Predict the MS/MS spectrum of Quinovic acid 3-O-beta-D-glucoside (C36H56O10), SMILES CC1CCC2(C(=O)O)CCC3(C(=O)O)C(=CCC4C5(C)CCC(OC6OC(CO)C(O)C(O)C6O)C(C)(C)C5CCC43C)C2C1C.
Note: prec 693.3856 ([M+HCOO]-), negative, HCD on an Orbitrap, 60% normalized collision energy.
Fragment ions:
603.3912 (36, C35H55O8-), 163.0398 (83, C9H7O3-), 145.0291 (76, C9H5O2-), 119.0498 (100, C8H7O-), 117.0343 (29, C8H5O-), 101.0240 (37, C4H5O3-), 59.0135 (25, C2H3O2-)
